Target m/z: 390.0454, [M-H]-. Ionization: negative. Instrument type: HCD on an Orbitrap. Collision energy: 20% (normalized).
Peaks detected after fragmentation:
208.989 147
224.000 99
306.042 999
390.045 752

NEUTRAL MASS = 391.0524
FORMULA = C16H16F3NO3S2
SMILES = c1csc(C(O)(CNS(=O)(=O)c2cccc(C(F)(F)F)c2)C2CC2)c1
